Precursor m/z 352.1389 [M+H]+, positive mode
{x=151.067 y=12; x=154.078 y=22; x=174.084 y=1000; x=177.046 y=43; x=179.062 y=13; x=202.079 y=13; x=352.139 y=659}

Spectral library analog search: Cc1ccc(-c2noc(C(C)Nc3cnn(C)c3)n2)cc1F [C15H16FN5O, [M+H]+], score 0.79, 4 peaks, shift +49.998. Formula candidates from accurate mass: C13H18ClN9O (-1.9 ppm), C16H16F3N5O (+2.6 ppm), C17H25Cl2F2N (-4.5 ppm), C19H15F2N5 (+5.9 ppm), C11H23ClN7O2P (-6.6 ppm); 64 CHNOPSFCl formulas within 10 ppm. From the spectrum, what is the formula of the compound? C16H16F3N5O. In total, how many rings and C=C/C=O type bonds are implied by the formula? 10. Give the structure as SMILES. Cc1ccc(-c2noc(C(C)Nc3cnn(CC(F)F)c3)n2)cc1F. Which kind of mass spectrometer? Bruker timsTOF Pro 2. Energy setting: 20 eV. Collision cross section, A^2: 187.7.
